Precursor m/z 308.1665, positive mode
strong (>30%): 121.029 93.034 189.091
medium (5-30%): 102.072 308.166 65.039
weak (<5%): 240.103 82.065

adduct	[M+H]+
formula	C17H22FNO3
precursor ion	C17H23FNO3+
smiles	CC(C)=CCOc1cccc(C(=O)N2CC(F)CC2CO)c1
name	[(2S,4S)-4-fluoro-1-{3-[(3-methylbut-2-en-1-yl)oxy]benzoyl}pyrrolidin-2-yl]methanol
instrument	Bruker timsTOF Pro 2
collision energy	stepped 20/40/60 eV
ccs	178.1
